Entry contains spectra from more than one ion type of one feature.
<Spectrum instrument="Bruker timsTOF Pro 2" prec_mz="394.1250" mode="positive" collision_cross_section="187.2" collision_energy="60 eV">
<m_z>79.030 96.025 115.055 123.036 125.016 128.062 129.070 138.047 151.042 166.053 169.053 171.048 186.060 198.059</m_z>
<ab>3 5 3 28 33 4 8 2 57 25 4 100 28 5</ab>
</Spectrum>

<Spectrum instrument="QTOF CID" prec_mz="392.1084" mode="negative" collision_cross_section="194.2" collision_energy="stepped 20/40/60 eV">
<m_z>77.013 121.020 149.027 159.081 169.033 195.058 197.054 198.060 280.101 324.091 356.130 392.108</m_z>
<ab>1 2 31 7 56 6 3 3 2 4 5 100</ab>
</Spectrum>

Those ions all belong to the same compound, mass 393.1177 from 394.1250 as [M+H]+, 393.1157 from 392.1084 as [M-H]-.
- Candidate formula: C18H18ClF2N5O
- Which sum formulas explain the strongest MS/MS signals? from the [M+H]+ precursor, 198.059 C7H6F2N5+; 171.048 C6H5F2N4+; 151.042 C6H4FN4+
- Identify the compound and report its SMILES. FC(F)c1nnc2ccc(NCC3(c4ccc(Cl)cc4)CCOCC3)nn12
